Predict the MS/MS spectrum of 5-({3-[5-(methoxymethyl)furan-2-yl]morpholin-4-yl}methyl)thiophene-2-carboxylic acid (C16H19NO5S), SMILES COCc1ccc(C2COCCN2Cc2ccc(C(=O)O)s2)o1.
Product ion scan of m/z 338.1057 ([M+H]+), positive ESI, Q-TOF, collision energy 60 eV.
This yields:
+++ 30-100%: [97.0114 [C5H5S+] 113.0064 [C5H5OS+] 141.0014 [C6H5O2S+]]
++ 5-30%: [85.0109 [C4H5S+] 123.0447 [C7H7O2+] 142.9969]
+ 0-5%: [68.9794 77.0386 [C6H5+] 99.0070 107.0499 [C7H7O+] 115.0019 121.0293 [C7H5O2+]]
